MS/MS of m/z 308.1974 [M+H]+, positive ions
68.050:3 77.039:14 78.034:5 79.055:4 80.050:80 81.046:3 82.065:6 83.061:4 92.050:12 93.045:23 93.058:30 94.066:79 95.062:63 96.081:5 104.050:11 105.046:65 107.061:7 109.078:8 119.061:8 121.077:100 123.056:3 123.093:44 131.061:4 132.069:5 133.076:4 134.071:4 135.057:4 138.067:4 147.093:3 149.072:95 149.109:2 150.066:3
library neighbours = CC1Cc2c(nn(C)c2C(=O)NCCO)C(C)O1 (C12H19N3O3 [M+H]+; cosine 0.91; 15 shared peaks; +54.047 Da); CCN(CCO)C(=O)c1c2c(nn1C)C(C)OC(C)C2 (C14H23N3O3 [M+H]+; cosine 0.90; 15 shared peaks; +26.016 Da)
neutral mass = 307.1896
candidate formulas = C16H25N3O3 (+1.7 ppm), C11H26ClN7O (+4.5 ppm), C14H22FN7 (-6.3 ppm); 14 CHNOPSFCl formulas within 10 ppm
formula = C16H25N3O3
smiles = CCOC1CC(NC(=O)c2c3c(nn2C)C(C)OC(C)C3)C1
instrument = Bruker timsTOF Pro 2
collision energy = 60 eV
ccs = 177.3
